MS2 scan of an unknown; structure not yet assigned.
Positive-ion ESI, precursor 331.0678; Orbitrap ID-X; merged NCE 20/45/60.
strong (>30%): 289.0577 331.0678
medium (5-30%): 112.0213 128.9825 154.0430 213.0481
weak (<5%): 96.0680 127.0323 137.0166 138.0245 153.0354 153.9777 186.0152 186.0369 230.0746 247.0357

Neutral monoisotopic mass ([M+H]+): 331.0678 - 1.0073 = 330.0605 Da
5 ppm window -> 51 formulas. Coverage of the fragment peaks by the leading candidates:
C15H14N4OS2 -1.1 ppm, 100%
C9H13F3N4O4S -1.3 ppm, 93%
C10H17F2N2O4PS -2.9 ppm, 91%
Consensus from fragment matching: C15H14N4OS2 (-1.1 ppm error, RDBE 11).
Peak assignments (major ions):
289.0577 C13H13N4S2+, loss of ketene (C2H2O)
138.0245 C6H6N2S+, loss of C9H9N2OS
137.0166 C6H5N2S+, loss of C9H10N2OS
127.0323 C5H7N2S+, loss of C10H8N2OS
Hence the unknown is Cc1nc(NC(C)=O)sc1-c1csc(Nc2ccccc2)n1, corresponding to C15H14N4OS2.
